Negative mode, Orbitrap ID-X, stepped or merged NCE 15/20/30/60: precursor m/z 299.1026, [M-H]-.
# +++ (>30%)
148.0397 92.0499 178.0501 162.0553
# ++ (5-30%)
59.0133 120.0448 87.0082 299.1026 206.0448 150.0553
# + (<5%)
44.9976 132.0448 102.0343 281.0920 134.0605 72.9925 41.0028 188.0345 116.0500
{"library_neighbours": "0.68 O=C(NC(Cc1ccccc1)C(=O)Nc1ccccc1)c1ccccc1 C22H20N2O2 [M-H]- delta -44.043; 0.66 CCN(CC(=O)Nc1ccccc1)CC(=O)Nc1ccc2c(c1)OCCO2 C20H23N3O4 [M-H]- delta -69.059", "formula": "C16H16N2O4", "fragments": "178.0501 C9H8NO3-; 162.0553 C9H8NO2-; 148.0397 C8H6NO2-; 92.0499 C6H6N-; 59.0133 C2H3O2-", "rdbe": "10", "class": "Benzenoids > Benzene and substituted derivatives", "smiles": "O=C(Nc1ccccc1)C(O)C(O)C(=O)Nc1ccccc1"}
